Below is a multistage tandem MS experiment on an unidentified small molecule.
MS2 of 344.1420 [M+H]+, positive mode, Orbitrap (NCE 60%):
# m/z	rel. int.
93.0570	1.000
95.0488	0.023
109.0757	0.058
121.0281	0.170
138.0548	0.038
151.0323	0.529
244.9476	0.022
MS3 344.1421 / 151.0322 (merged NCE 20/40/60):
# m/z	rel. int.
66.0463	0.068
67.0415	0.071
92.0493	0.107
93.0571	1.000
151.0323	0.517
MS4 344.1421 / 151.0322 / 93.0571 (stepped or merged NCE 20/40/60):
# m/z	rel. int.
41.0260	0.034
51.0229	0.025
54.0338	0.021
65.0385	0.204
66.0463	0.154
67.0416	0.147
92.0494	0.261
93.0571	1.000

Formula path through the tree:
C18H22N3O2S+, minus C11H15NO2 gives C7H7N2S+, minus CNS gives C6H7N+
FORMULA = C18H21N3O2S
SMILES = CC(C)COc1ccc(C(=O)NC(=S)NCc2cccnc2)cc1
